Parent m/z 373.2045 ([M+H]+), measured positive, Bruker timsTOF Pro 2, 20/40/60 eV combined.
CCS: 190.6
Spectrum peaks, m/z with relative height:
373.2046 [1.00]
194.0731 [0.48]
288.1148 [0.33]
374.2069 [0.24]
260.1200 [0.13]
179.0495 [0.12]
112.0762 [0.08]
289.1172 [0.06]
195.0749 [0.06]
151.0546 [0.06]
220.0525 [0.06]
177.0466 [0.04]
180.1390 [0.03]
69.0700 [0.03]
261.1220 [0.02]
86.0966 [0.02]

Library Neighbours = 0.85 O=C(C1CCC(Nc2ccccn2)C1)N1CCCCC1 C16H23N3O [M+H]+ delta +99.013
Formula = C20H25FN4O2
Fragments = 288.1148 C15H15FN3O2+, 260.1200 C14H15FN3O+, 194.0731 C9H9FN3O+, 177.0466 C9H6FN2O+, 112.0762 C6H10NO+
Rdbe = 10
Smiles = COc1ccc2c(NC3CCC(C(=O)N4CCCCC4)C3)ncnc2c1F
